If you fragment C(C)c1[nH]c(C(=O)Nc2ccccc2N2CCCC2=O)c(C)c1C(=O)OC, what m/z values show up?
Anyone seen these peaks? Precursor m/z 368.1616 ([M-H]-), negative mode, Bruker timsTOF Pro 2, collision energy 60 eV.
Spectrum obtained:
strong (>30%): 117.0465 131.0615 155.0618 157.0774 166.0876
medium (5-30%): 106.0667 130.0536 133.0415 134.0616 136.0768 145.0769 151.0639 173.0713 222.1026
CCS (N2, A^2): 191.6
